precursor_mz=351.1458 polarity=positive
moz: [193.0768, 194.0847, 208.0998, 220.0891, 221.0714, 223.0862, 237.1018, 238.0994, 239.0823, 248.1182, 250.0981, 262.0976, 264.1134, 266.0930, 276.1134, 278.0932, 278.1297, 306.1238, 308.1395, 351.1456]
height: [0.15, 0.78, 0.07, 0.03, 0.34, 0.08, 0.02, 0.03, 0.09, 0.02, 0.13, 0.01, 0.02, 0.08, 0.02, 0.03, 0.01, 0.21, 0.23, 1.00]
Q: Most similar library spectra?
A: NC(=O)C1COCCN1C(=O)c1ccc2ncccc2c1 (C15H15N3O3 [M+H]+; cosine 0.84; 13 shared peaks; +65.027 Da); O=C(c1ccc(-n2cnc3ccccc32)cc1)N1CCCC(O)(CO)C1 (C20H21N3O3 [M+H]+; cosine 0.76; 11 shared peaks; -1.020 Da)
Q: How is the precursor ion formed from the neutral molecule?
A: [M+H]+
Q: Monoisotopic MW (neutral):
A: 350.1379
Q: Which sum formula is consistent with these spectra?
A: C19H18N4O3
Q: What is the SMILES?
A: c1cc(C(=O)N2CCOCC2C(N)=O)ccc1-n1cnc2ccccc21
Q: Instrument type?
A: Bruker timsTOF Pro 2
Q: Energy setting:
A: 40 eV
Q: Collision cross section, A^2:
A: 190.6
